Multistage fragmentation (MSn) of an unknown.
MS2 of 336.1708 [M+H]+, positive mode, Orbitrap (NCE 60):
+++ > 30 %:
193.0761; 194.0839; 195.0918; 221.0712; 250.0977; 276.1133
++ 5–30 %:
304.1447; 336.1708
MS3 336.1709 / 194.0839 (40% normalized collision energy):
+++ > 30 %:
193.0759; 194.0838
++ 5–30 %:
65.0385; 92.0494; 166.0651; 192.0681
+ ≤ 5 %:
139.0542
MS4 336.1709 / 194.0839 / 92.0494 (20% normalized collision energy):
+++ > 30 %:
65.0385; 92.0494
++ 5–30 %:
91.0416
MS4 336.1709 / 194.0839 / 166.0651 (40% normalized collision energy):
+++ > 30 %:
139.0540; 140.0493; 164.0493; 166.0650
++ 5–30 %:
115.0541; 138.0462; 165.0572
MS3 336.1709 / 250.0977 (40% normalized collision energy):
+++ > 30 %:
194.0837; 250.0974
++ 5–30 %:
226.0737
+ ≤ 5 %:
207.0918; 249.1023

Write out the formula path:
C20H22N3O2+, minus C7H12NO2 gives C13H10N2+, minus C7H4N gives C6H6N+
C20H22N3O2+, minus C7H12NO2 gives C13H10N2+, minus CH2N gives C12H8N+
C20H22N3O2+, minus C5H10O gives C15H12N3O+
{"formula": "C20H21N3O2", "smiles": "C(=O)(c1ccc(-n2cnc3ccccc32)cc1)N1CCCC(OC)C1"}
